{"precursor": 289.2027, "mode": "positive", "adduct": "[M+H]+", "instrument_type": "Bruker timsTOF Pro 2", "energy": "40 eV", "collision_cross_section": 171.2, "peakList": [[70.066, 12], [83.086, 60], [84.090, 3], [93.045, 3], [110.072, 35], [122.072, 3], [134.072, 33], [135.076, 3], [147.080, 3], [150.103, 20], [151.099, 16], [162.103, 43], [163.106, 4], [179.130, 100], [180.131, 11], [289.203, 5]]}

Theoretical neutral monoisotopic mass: 288.1950. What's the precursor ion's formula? C16H25N4O+. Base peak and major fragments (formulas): 179.130 C9H15N4+; 162.103 C9H12N3+; 83.086 C6H11+. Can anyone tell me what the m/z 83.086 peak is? C6H11+. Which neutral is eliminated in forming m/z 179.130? C7H10O. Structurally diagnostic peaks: 70.066 = pyrrolinium (proline/pyrrolidine immonium). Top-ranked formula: C16H24N4O. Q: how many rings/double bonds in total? 7. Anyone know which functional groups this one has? amide, aniline nitrogen, pyrrolidine, pyrimidine. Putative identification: N-(1-cyclohexanecarbonylpyrrolidin-3-yl)-4-methylpyrimidin-2-amine. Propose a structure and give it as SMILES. Cc1ccnc(NC2CCN(C(=O)C3CCCCC3)C2)n1.
